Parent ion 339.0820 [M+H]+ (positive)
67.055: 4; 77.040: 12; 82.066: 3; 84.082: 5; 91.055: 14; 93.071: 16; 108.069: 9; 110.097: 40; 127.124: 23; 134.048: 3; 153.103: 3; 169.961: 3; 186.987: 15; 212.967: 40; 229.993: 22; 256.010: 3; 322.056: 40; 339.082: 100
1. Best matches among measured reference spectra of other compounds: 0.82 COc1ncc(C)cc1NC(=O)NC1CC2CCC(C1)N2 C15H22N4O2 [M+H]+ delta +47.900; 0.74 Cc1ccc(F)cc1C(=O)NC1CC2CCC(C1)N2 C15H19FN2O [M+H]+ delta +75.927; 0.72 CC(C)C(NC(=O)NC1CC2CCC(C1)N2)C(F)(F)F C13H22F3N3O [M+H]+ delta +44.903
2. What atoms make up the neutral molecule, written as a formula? C14H19BrN4O
3. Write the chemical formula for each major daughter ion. 322.056 C14H17BrN3O+, 229.993 C7H9BrN3O+, 212.967 C7H6BrN2O+, 186.987 C6H8BrN2+, 127.124 C7H15N2+, 110.097 C7H12N+, 93.071 C7H9+, 91.055 C7H7+
4. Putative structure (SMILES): Cc1ncc(Br)cc1NC(=O)NC1CC2CCC(C1)N2
5. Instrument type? Bruker timsTOF Pro 2
6. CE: stepped 20/40/60 eV
7. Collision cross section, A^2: 177.1
